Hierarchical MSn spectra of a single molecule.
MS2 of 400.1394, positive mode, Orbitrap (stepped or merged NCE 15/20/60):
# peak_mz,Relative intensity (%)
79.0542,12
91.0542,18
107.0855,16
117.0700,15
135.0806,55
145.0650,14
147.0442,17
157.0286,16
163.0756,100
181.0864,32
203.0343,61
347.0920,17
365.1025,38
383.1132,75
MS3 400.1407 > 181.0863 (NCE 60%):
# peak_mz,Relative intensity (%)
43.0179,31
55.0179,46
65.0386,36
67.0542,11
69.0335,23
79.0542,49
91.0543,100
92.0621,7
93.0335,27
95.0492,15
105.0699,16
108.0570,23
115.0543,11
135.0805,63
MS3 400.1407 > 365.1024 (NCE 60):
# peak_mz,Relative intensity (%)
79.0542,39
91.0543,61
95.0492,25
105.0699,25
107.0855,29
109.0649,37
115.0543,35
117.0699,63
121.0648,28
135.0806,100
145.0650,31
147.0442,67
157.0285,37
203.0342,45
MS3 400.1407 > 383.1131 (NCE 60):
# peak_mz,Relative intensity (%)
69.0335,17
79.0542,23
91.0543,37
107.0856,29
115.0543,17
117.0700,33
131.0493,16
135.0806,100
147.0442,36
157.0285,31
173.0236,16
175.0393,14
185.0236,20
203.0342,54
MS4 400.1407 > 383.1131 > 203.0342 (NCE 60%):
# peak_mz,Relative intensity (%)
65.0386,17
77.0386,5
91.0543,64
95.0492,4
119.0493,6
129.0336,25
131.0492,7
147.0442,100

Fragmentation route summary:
C21H22NO7+ -(C11H9NO4)-> C10H13O3+
C21H22NO7+ -(H5NO)-> C21H17O6+
C21H22NO7+ -(H3N)-> C21H19O7+ -(C10H12O3)-> C11H7O4+
1. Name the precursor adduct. [M+NH4]+
2. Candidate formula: C21H18O7
3. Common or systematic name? 2',3'-Epoxyindicolactone
4. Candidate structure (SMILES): CC1=CC(CC2(C)OC2COc2c3occc3cc3ccc(=O)oc23)OC1=O
